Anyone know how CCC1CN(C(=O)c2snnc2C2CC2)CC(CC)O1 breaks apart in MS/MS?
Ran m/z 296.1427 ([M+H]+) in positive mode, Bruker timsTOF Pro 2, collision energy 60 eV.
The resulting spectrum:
Major:
68.979 / 73.065 [C4H9O+] / 91.054 / 97.011
Moderate:
65.037 [C5H5+] / 70.995 / 71.990 / 77.039 / 85.009 / 94.068 / 103.037
